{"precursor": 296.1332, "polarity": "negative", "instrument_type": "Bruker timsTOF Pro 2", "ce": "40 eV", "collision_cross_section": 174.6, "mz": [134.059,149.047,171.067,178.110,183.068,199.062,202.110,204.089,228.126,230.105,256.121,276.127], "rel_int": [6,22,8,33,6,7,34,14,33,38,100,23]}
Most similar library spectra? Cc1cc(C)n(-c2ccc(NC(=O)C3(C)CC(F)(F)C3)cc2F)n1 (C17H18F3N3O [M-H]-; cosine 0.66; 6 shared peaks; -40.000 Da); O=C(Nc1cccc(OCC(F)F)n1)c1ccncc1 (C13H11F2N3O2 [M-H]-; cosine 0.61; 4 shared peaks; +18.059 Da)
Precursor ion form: [M-H]-
What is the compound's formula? C13H17F2N5O
Annotated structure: O=C(Nc1cnc(N2CCNCC2)nc1)C1CC(F)(F)C1
